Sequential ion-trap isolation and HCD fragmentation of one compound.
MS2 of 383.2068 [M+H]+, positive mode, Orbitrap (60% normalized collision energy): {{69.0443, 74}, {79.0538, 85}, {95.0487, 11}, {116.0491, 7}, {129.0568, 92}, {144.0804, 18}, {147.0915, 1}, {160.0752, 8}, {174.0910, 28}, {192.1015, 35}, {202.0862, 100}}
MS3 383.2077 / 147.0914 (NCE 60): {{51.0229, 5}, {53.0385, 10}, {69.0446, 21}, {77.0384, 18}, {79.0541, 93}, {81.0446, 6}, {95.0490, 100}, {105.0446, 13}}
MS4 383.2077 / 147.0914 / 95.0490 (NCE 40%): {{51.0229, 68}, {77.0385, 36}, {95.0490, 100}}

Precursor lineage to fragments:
C21H27N4O3+, minus C12H16N2O3 gives C9H11N2+
formula: C21H26N4O3
smiles: COCCn1ccc2c(C(=O)NC3CC(Cn4cccn4)CC3O)cccc21
